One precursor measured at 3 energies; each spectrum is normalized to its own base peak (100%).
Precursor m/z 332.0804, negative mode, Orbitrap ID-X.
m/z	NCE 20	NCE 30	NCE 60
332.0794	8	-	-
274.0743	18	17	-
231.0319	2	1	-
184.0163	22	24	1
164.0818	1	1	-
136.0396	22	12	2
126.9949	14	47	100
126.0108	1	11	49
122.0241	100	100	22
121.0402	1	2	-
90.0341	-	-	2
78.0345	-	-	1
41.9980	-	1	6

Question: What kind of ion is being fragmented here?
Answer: [M-H]-
Question: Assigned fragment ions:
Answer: 184.0163 C8H7ClNO2-
Question: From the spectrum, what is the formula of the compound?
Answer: C16H16ClN3O3
Question: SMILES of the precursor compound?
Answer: O=C(COc1ccccc1Cl)NCCNC(=O)c1cccnc1
